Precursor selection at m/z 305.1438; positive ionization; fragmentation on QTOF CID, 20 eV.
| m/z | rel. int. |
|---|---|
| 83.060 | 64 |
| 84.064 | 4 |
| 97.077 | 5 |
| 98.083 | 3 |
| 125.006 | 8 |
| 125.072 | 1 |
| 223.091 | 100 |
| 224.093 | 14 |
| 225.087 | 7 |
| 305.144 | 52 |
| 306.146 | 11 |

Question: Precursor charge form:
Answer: [M+H]+
Question: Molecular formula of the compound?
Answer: C15H20N4OS
Question: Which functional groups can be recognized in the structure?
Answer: amide; tertiary amine; piperazine; thiophene; imidazole
Question: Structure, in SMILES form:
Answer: Cc1ccsc1C(=O)N1CCN(C)C(c2nccn2C)C1
